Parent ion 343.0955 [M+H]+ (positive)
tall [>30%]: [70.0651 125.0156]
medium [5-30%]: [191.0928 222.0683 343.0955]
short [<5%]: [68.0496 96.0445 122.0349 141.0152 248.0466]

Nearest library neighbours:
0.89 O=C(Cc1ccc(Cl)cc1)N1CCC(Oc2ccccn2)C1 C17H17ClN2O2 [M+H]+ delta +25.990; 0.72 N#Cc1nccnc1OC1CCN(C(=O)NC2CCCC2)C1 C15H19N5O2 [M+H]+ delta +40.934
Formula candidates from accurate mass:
C17H15ClN4O2 (-0.4 ppm), C22H14O4 (-2.9 ppm), C12H15ClF4N4O (+3.4 ppm), C11H15F4N4O2P (+3.9 ppm); 49 CHNOPSFCl formulas within 5 ppm
What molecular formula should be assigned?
C17H15ClN4O2
Determine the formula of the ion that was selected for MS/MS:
C17H16ClN4O2+
Label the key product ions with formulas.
222.0683 C12H13ClNO+, 191.0928 C9H11N4O+, 125.0156 C7H6Cl+, 70.0651 C4H8N+
Key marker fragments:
125.0156 = chlorobenzyl; 70.0651 = pyrrolinium (proline/pyrrolidine immonium)
Structure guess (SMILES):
c1(OC2CCN(C(=O)Cc3ccc(Cl)cc3)C2)nccnc1C#N
MS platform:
Orbitrap ID-X
Energy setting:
stepped or merged NCE 20/30/60
